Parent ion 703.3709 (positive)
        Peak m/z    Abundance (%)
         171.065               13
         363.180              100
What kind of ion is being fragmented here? [2M+Na]+
Top-ranked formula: C19H24N4O2
Key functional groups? amide; benzene ring
What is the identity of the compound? 2-(cyclopentyloxy)-2-phenyl-N-({5H,6H,7H-pyrrolo[2,1-c][1,2,4]triazol-3-yl}methyl)acetamide
SMILES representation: O=C(NCc1nnc2n1CCC2)C(OC1CCCC1)c1ccccc1
Instrument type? Bruker timsTOF Pro 2
Which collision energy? 60 eV
Collision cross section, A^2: 271.0
